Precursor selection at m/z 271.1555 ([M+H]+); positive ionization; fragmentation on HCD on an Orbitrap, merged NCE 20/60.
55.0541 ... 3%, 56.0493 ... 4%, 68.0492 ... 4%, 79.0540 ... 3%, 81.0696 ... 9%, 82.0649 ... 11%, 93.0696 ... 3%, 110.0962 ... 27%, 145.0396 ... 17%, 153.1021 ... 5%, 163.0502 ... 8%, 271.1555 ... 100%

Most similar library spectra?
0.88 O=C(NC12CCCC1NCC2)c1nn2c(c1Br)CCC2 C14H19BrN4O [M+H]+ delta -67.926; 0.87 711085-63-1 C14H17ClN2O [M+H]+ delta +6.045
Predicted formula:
C15H18N4O
Precursor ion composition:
C15H19N4O+
To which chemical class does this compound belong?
Organoheterocyclic compounds > Benzopyrazoles
Putative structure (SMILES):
O=C(NC1CN2CCC1CC2)c1n[nH]c2ccccc12
Putative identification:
Facinicline
